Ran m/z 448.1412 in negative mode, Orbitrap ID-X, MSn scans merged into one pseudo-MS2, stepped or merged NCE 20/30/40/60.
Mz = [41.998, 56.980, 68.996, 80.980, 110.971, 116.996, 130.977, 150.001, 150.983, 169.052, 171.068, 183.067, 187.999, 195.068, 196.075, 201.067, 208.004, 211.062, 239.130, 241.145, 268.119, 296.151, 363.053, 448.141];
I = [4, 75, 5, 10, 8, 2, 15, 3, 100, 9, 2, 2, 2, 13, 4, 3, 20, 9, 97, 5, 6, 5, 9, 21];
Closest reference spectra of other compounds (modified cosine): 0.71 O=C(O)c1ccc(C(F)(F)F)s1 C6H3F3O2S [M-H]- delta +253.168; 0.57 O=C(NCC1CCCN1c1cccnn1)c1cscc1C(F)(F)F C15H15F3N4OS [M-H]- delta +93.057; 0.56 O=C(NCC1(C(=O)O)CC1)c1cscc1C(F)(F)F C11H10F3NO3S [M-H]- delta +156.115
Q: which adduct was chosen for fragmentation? [M-H]-
Monoisotopic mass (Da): 449.1497
Possible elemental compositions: C16H30Cl2FN3O6 (-2.4 ppm), C21H22F3N5OS (-2.8 ppm), C19H24FN7OS2 (+3.8 ppm); 109 CHNOPSFCl formulas within 5 ppm
Chemical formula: C21H22F3N5OS
Formula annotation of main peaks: 239.130 C14H15N4-; 208.004 C10H4F2NS-; 150.983 C5H2F3S-
Canonical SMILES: O=C(c1ccc(C(F)(F)F)s1)N1CCC2(C1)Nc1cccnc1N=C2NC1CCCC1
